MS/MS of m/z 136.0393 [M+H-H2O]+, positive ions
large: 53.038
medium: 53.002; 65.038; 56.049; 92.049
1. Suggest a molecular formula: C7H7NO3
2. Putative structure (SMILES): Cc1c[nH]cc(C(=O)O)c1=O
3. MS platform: Orbitrap ID-X
4. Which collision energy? 60% (normalized)
